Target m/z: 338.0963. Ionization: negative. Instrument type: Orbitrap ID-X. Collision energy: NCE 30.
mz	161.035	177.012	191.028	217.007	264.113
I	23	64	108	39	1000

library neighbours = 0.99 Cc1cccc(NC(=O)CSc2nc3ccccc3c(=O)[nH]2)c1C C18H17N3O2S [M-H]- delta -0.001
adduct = [M-H]-
candidate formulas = C15H21ClF3NS (+0.1 ppm), C10H21N5O4S2 (+0.2 ppm), C18H17N3O2S (-1.7 ppm), C10H19ClFN7OS (-2.5 ppm), C13H20F2NO5P (-3.4 ppm); 37 CHNOPSFCl formulas within 5 ppm
formula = C18H17N3O2S
fragments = 217.007 C10H5N2O2S-, 191.028 C9H7N2OS-, 177.012 C8H5N2OS-
groups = amide; thioether; benzene ring; pyrimidine
smiles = Cc1cccc(C)c1NC(=O)CSc1nc(=O)c2ccccc2[nH]1
